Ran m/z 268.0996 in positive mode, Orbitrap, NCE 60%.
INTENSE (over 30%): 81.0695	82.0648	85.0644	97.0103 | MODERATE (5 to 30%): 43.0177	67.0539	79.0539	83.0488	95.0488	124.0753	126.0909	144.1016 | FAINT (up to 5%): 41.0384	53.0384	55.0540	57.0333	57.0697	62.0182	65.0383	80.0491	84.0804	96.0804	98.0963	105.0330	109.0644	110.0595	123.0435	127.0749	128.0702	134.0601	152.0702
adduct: [M+H]+
formula: C13H17NO3S
smiles: O=C(O)CC1CCN(C(=O)Cc2cccs2)CC1
